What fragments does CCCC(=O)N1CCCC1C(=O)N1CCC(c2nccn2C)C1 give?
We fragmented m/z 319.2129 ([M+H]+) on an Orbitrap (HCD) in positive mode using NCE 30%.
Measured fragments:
strong (>30%): 70.0652 140.1074 152.1189
medium (5-30%): 168.1026 319.2145
